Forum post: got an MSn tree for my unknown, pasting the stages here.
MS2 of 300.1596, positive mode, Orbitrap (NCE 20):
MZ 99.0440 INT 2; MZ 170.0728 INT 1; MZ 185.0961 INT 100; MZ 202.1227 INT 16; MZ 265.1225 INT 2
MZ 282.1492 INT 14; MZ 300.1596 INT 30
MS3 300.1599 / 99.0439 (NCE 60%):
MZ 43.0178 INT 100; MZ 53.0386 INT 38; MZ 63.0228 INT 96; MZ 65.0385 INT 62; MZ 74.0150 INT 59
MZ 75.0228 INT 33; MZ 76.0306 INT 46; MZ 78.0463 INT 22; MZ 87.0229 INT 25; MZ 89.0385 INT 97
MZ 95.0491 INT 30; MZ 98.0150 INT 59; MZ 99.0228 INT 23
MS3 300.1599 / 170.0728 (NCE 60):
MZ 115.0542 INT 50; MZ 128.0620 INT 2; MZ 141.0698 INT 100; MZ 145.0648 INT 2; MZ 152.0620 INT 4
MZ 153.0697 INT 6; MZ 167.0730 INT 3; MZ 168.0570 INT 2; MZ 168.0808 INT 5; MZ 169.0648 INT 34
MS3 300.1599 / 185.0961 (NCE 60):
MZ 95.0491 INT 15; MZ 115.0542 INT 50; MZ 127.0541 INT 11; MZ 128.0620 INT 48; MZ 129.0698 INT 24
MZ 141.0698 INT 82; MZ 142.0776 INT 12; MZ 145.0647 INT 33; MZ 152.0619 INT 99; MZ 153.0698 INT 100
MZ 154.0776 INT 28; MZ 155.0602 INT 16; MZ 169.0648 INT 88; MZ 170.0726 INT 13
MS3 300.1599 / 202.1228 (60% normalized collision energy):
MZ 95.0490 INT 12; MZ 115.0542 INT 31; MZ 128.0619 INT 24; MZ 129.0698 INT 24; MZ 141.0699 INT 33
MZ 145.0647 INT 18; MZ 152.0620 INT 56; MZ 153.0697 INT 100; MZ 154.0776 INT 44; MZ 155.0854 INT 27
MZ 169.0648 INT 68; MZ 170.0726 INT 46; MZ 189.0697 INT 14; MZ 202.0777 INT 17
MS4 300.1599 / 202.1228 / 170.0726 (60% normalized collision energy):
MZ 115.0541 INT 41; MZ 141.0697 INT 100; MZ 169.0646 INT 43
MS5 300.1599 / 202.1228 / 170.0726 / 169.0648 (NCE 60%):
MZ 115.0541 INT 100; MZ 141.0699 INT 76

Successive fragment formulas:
C18H22NO3+, minus C13H15NO gives C5H7O2+
C18H22NO3+, minus C6H12NO2 gives C12H10O+
C18H22NO3+, minus C5H9NO2 gives C13H13O+
C18H22NO3+, minus C5H6O2 gives C13H16NO+, minus CH6N gives C12H10O+, minus H gives C12H9O+
Q: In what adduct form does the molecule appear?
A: [M+H]+
Q: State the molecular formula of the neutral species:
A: C18H21NO3
Q: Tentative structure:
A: COc1ccc2ccccc2c1CCNC(=O)C1CC(O)C1
